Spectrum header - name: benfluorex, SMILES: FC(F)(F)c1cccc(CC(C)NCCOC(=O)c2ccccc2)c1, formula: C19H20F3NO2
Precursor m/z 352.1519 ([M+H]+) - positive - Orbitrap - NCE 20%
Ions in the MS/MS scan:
large | 149.060,230.116
medium | 105.034,352.152
small | 44.050,159.042,187.073
